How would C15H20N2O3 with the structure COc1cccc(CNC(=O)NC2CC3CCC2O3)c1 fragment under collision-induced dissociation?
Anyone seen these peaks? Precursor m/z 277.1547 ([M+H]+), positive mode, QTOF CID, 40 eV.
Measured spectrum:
mz,intensity,formula
77.039,9,C6H5+
79.055,8,C6H7+
91.055,25,C7H7+
97.065,3,C6H9O+
106.042,2,C7H6O+
114.092,3,C6H12NO+
121.066,100,C8H9O+
Collision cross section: 164.6
